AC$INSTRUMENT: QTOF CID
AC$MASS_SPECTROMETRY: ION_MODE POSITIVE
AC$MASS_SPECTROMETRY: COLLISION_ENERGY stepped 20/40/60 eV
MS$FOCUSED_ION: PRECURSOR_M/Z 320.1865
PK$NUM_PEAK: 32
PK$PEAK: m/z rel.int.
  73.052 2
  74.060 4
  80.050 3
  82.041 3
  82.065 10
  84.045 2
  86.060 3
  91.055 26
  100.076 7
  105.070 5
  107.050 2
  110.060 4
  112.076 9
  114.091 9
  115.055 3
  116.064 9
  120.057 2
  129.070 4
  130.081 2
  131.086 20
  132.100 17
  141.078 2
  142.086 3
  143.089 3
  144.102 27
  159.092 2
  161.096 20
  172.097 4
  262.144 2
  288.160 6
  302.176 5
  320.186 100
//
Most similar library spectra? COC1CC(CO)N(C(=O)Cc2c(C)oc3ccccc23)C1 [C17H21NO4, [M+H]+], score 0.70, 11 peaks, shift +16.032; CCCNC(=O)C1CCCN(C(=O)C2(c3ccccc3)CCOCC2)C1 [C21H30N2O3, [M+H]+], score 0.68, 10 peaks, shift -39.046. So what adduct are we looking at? [M+H]+. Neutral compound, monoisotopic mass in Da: 319.1784. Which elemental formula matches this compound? C18H25NO4. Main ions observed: 161.096 C11H13O+, 144.102 C7H14NO2+, 132.100 C6H14NO2+, 131.086 C10H11+, 91.055 C7H7+. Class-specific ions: 91.055 = benzyl/tropylium. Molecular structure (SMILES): COC1CC(CO)N(C(=O)COc2ccc3c(c2)CCCC3)C1.
